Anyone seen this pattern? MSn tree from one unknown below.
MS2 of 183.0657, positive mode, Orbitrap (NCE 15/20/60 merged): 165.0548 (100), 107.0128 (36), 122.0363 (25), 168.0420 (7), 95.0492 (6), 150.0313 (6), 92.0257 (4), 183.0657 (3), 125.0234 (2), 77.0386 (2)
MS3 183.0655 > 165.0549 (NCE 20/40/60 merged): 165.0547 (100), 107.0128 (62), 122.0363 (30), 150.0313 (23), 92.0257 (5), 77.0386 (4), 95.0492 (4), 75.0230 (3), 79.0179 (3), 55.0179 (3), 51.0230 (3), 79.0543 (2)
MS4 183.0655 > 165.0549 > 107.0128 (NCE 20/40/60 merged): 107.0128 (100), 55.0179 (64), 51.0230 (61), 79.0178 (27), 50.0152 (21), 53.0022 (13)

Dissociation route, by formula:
C9H11O4+ -(H2O)-> C9H9O3+ -(C3H6O)-> C6H3O2+
ADDUCT: [M+H]+
FORMULA: C9H10O4
NP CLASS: Shikimates and Phenylpropanoids; Phenolic acids (C6-C1); Simple phenolic acids
SMILES: COc1cccc(OC)c1C(=O)O
NAME: 2,6-DIMETHOXYBENZOIC ACID
MAIN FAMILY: Hypoxidaceae
